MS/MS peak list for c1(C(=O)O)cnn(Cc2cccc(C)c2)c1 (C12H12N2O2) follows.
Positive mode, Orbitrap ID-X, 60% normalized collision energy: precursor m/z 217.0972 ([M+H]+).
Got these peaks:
77.038/5; 79.054/37; 95.049/23; 103.054/20; 105.070/100
